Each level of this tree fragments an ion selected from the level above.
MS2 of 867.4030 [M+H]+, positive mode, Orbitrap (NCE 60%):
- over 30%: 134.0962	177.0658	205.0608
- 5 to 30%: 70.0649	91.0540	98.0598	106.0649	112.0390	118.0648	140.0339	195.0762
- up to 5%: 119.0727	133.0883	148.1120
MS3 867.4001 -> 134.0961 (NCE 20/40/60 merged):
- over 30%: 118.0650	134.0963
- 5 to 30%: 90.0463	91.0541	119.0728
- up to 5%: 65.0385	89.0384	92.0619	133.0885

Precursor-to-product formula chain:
C45H55N8O10+ -(C36H43N7O10)-> C9H12N+
{"formula": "C45H54N8O10", "class": "Depsipeptides", "smiles": "c1ccc(C2NC(=O)C3CC(=O)CCN3C(=O)C(Cc3ccc(N(C)C)cc3)N(C)C(=O)C3CCCN3C(=O)C(CC)NC(=O)C(NC(=O)c3ncccc3O)C(C)OC2=O)cc1", "name": "Pristinamycin IA", "main_family": "Streptomycetaceae"}
